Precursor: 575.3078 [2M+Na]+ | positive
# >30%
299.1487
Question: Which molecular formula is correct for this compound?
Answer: C14H20N4O2
Question: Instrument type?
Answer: Bruker timsTOF Pro 2
Question: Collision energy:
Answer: 20 eV
Question: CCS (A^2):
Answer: 234.7
